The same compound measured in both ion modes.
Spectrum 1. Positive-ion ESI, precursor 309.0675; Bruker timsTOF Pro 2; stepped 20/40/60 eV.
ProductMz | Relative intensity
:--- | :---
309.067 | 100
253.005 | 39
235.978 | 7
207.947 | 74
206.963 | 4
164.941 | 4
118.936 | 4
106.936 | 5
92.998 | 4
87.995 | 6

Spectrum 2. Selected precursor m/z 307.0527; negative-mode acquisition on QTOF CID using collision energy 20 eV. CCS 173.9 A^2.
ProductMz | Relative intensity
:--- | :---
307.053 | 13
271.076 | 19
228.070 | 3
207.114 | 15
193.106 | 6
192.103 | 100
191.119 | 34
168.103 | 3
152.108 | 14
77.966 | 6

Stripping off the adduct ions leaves 308.0602 from 309.0675 as [M+H]+; 308.0600 from 307.0527 as [M-H]-.
Question: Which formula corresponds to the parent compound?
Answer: C11H17ClN2O4S
Question: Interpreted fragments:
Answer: from the [M+H]+ precursor, 253.005 C7H10ClN2O4S+; 235.978 C7H7ClNO4S+; 207.947 C5H3ClNO4S+; 164.941 C4H2ClO3S+; 118.936 C3ClOS+
Question: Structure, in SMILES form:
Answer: CCCCN(CC)C(=O)c1cc(S(N)(=O)=O)c(Cl)o1
